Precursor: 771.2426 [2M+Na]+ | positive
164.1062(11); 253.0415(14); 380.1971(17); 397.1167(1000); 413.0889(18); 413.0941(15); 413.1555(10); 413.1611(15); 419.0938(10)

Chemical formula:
C19H19FN2O5
List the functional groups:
carboxylic acid; amide; lactam; benzene ring; furan; aryl fluoride
Give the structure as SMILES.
O=C(O)CC(NC(=O)C1CC(=O)N(Cc2ccco2)C1)c1ccc(F)cc1
What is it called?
3-(4-fluorophenyl)-3-({1-[(furan-2-yl)methyl]-5-oxopyrrolidin-3-yl}formamido)propanoic acid
Instrument:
Bruker timsTOF Pro 2
Energy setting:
stepped 20/40/60 eV
CCS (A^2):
270.3
